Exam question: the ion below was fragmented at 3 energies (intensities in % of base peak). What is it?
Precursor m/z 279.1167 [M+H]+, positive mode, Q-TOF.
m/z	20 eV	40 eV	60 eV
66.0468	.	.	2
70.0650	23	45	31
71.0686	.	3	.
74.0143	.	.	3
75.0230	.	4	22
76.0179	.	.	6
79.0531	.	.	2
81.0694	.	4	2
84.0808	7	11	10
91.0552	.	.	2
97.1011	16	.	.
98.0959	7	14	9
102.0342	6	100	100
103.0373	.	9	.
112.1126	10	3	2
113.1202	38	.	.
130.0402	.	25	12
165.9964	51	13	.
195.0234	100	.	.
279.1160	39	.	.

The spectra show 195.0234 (C8H7N2O2S+) as the strongest signal at low energy, with 102.0342 (C7H4N+) taking its place at high energy.
1. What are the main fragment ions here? 195.0234 C8H7N2O2S+, 165.9964 C7H4NO2S+, 113.1202 C7H15N+, 102.0342 C7H4N+, 98.0959 C6H12N+, 97.1011 C7H13+, 84.0808 C5H10N+, 75.0230 C6H3+
2. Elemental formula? C14H18N2O2S
3. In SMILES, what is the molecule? N#Cc1cccc(S(=O)(=O)N2CCCCCCC2)c1
4. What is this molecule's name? 3-(azocane-1-sulfonyl)benzonitrile
